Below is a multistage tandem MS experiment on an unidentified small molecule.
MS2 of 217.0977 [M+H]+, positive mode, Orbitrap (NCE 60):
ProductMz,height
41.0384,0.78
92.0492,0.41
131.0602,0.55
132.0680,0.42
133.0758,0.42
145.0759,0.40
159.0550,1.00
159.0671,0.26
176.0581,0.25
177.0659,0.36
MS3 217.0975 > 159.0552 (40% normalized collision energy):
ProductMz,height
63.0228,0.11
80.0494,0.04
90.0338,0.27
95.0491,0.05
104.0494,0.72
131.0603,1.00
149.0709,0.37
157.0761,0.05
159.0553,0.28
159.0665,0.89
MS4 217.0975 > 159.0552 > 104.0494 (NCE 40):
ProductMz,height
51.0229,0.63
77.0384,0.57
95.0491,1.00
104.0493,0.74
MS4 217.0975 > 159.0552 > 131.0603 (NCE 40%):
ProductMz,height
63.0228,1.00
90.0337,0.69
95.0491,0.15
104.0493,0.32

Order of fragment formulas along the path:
C12H13N2O2+ -(C3H6O)-> C9H7N2O+ -(C2HNO)-> C7H6N+
C12H13N2O2+ -(C3H6O)-> C9H7N2O+ -(CO)-> C8H7N2+
What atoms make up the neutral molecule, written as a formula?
C12H12N2O2
Resolved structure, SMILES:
Cc1nc2cc(C(=O)O)ccc2n1C1CC1
